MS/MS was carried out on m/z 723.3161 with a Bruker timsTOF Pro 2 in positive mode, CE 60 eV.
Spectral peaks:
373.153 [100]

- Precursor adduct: [2M+Na]+
- Top-ranked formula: C21H22N2O3
- Parent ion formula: C42H44N4NaO6+
- Exercise: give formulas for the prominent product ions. 373.153 C21H22N2NaO3+
